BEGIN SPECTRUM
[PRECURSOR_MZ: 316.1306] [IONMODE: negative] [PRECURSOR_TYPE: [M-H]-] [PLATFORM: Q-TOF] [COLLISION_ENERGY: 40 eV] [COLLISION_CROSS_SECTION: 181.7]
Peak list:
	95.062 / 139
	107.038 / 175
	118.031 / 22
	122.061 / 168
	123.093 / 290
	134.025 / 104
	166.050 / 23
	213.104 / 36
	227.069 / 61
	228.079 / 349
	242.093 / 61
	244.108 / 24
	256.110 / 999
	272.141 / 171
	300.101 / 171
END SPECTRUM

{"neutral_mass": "317.1376", "formula": "C16H19N3O4", "groups": "carboxylic acid; amide; methoxy; benzene ring; pyrazole", "smiles": "CCn1nc(C)c(C(=O)Nc2ccc(C(=O)O)c(OC)c2)c1C"}
